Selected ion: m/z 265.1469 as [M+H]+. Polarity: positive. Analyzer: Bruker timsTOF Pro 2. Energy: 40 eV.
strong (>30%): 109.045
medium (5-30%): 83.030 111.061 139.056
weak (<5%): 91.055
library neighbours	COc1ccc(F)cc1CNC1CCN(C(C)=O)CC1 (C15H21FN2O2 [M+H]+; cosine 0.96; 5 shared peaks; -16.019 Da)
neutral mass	264.1386
candidate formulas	C12H22ClFN2O (-3.2 ppm), C13H17FN4O (+3.7 ppm), C13H25FS2 (+5.5 ppm), C10H21FN4OS (-9.0 ppm); 13 CHNOPSFCl formulas within 10 ppm
formula	C13H17FN4O
precursor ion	C13H18FN4O+
smiles	COc1ccc(F)cc1CNc1nnc(C(C)C)[nH]1
